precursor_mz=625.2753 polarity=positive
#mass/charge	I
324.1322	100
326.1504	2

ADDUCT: [2M+Na]+
FORMULA: C16H19N3O3
FRAGMENTS: 324.1322 C16H19N3NaO3+
INSTRUMENT: Bruker timsTOF Pro 2
COLLISION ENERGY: 20/40/60 eV combined
CCS: 244.6
